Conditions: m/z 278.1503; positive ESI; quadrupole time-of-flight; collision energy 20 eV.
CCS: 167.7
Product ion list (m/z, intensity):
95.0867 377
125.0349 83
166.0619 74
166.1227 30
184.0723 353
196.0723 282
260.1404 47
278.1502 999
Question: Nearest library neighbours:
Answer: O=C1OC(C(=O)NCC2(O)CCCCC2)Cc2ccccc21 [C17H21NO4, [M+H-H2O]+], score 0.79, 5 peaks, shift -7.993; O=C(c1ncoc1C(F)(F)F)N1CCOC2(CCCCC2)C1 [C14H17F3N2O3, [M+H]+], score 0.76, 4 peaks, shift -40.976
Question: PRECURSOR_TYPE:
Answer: [M+H]+
Question: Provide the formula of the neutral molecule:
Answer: C14H19N3O3
Question: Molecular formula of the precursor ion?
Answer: C14H20N3O3+
Question: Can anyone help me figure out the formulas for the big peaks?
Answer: 260.1404 C14H18N3O2+, 196.0723 C8H10N3O3+, 184.0723 C7H10N3O3+, 166.1227 C10H16NO+, 166.0619 C7H8N3O2+, 125.0349 C5H5N2O2+, 95.0867 C7H11+
Question: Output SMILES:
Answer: CN(CC1CC=CCC1)C(=O)Cn1cc(C(=O)O)cn1
